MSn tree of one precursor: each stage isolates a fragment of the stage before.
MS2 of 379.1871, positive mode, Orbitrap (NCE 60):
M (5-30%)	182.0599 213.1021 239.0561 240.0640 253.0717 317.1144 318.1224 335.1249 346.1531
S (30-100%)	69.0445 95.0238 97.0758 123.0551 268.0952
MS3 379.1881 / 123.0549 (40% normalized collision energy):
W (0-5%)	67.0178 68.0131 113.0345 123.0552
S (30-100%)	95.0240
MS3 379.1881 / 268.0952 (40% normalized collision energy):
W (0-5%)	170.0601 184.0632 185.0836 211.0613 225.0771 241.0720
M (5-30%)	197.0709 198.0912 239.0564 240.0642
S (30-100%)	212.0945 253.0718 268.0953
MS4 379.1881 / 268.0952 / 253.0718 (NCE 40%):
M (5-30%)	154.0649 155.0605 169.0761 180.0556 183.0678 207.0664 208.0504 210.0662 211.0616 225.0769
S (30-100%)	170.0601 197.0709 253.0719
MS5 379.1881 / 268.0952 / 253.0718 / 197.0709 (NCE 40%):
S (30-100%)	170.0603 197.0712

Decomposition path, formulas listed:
C20H23N6O2+, minus C14H16N4O gives C6H7N2O+
C20H23N6O2+, minus C6H11N2 gives C14H12N4O2+, minus CH3 gives C13H9N4O2+, minus CN2O gives C12H9N2O+
Anyone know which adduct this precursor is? [M+H]+
Molecular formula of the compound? C20H22N6O2
SMILES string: N(C(=O)c1ccnn1CC)c1cc(-c2cc3c(OC)cccc3n2CC)[nH]n1
